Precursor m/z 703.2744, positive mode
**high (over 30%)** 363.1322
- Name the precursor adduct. [2M+Na]+
- Neutral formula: C19H20N2O4
- What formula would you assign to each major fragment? 363.1322 C19H20N2NaO4+
- MS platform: Bruker timsTOF Pro 2
- CE: stepped 20/40/60 eV
- Collision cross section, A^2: 254.8
